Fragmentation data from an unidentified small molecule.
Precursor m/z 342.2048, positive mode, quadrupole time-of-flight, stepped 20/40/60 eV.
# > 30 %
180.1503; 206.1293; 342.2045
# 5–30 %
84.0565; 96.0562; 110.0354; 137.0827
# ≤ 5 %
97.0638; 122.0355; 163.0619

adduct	[M+H]+
neutral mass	341.1964
precursor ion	C17H24N7O+
fragments	206.1293 C11H16N3O+; 180.1503 C10H18N3+; 84.0565 C3H6N3+
formula	C17H23N7O
rdbe	10
groups	nitrile; urea; pyrazole
smiles	N#CCCn1ccc(NC(=O)Nc2cc(CC3CCCCC3)n[nH]2)n1
